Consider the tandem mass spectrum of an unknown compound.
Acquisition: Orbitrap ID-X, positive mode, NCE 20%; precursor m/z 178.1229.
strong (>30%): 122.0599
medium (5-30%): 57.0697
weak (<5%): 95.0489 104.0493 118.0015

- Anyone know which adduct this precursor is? [M+H]+
- Which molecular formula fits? C11H15NO
- Known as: n-tert-butyl-alpha-phenylnitrone
- Structural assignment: CC(C)(C)[N+]([O-])=Cc1ccccc1
